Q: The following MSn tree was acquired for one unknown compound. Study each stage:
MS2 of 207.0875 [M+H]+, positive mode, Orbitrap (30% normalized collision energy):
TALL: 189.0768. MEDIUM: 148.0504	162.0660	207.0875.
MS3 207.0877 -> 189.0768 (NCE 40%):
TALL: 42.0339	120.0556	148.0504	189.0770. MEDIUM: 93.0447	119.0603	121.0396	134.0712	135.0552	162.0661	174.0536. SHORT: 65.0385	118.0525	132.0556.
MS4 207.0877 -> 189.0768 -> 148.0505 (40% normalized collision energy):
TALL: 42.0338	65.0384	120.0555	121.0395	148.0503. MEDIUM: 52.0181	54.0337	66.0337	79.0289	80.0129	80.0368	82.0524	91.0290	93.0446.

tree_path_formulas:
C9H11N4O2+ -(H2O)-> C9H9N4O+ -(C2H3N)-> C7H6N3O+
Question: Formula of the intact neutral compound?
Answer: C9H10N4O2
Question: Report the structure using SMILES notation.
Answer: Cn1cc(-c2nn(C)cc2C(=O)O)cn1
